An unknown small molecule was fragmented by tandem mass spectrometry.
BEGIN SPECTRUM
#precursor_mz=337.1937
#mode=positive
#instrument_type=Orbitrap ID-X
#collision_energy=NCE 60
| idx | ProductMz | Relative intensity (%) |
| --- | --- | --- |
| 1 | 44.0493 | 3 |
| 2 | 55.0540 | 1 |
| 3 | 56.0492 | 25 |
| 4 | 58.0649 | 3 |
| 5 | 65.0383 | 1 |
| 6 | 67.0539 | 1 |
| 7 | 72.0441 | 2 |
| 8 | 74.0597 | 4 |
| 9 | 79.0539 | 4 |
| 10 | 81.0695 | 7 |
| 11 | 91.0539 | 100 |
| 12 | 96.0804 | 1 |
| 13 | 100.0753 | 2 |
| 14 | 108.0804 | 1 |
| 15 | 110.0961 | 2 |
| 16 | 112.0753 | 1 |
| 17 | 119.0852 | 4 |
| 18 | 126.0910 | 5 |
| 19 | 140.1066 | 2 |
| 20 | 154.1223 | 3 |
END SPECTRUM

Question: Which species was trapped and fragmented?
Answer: [M+H]+
Question: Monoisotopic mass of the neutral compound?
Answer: 336.1871
Question: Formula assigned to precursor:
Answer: C18H29N2O2S+
Question: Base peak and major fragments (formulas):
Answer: 126.0910 C7H12NO+, 119.0852 C9H11+, 91.0539 C7H7+, 81.0695 C6H9+, 79.0539 C6H7+, 74.0597 C3H8NO+, 56.0492 C3H6N+
Question: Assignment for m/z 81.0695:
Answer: C6H9+
Question: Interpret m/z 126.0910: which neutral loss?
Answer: C11H17NOS
Question: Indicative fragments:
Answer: 91.0539 = benzyl/tropylium
Question: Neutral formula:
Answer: C18H28N2O2S
Question: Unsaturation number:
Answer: 6
Question: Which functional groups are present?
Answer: tertiary amine, benzene ring, morpholine
Question: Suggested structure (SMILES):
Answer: C(C)(CN1CCOC2(CCS(=O)(=NC)CC2)C1)c1ccccc1
